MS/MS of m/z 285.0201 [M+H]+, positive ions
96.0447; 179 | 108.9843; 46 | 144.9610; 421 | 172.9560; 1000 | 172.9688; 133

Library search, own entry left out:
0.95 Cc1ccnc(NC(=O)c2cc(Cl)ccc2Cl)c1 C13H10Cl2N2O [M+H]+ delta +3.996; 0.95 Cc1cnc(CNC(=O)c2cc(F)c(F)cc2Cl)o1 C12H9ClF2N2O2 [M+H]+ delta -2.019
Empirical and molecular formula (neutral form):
C12H10Cl2N2O2
Tentative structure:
Cc1cnc(CNC(=O)c2cc(Cl)ccc2Cl)o1
Putative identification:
2,5-dichloro-N-[(5-methyl-1,3-oxazol-2-yl)methyl]benzamide
MS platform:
Bruker timsTOF Pro 2
Collision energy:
40 eV
CCS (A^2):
160.2
